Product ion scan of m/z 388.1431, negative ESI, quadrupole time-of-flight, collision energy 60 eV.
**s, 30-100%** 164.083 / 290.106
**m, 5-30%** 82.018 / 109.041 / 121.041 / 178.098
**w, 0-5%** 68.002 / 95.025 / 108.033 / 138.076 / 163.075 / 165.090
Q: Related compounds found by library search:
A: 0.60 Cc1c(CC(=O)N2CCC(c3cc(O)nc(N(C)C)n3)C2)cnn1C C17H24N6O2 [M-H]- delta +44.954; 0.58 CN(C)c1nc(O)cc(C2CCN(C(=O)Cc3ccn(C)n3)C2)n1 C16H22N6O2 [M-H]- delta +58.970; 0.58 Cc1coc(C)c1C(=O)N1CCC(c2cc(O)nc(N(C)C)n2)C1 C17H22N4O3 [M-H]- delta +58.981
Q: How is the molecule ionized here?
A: [M-H]-
Q: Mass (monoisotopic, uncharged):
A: 389.1506
Q: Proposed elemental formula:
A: C20H24ClN3O3
Q: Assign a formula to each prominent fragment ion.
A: 290.106 C15H17ClN3O-, 164.083 C8H10N3O-, 109.041 C5H5N2O-
Q: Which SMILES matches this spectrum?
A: C(=O)(O)c1ccc(Cl)c(CN2CCC(Cc3nc(C4CCC4)no3)CC2)c1
